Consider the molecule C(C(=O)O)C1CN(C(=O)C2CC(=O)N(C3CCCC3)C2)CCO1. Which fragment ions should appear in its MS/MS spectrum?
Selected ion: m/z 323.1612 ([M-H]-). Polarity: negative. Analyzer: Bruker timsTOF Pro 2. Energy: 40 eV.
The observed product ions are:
30-100% at m/z 196.0981 [C10H14NO3-].
5-30% at m/z 152.1078 [C9H14NO-] / 178.0878 [C10H12NO2-].
0-5% at m/z 166.0871 [C9H12NO2-].
